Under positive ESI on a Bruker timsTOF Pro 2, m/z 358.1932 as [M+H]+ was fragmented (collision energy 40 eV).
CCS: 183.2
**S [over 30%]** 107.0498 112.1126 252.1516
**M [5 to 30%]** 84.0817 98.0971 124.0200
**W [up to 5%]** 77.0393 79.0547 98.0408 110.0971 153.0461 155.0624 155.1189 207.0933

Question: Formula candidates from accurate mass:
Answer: C21H28NO2P (+0.4 ppm), C20H24FN3O2 (+1.9 ppm), C13H32N3O4PS (+2.3 ppm), C25H24FN (-9.4 ppm); 48 CHNOPSFCl formulas within 10 ppm
Question: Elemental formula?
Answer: C20H24FN3O2
Question: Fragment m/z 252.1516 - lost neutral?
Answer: C7H6O
Question: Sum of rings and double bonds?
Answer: 10
Question: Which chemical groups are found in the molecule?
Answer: amide; phenol; tertiary amine; benzene ring; pyridine; pyrrolidine; aryl fluoride
Question: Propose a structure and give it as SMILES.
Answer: Oc1ccc(CN(CC2CCCN2CC)C(=O)c2ccncc2F)cc1
